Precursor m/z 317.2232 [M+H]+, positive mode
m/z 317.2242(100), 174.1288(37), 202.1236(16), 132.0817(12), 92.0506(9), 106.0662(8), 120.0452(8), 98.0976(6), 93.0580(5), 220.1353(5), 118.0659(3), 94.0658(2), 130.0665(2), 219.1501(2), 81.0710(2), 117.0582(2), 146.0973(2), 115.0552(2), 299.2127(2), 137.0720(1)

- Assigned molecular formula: C19H28N2O2
- Assigned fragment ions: 202.1236 C13H16NO+; 174.1288 C12H16N+; 132.0817 C9H10N+
- Compute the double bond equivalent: 7
- Functional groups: amide, alcohol, pyridine
- Propose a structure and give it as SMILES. O=C(NC1CCCCC1O)C(c1cccnc1)C1CCCCC1
- Instrument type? Bruker timsTOF Pro 2
- Energy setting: 20/40/60 eV combined
- CCS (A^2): 186.0
